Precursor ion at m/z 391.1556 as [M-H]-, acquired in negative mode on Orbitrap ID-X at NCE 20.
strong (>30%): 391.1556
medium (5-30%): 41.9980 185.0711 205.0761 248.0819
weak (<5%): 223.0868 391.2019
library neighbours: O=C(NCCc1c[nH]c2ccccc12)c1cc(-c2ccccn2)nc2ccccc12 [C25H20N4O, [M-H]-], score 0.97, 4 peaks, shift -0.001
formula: C25H20N4O
precursor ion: C25H19N4O-
fragments: 248.0819 C15H10N3O-; 185.0711 C11H9N2O-; 41.9980 CNO-
rdbe: 18
smiles: O=C(NCCc1c[nH]c2ccccc12)c1cc(-c2cccnc2)nc2ccccc12
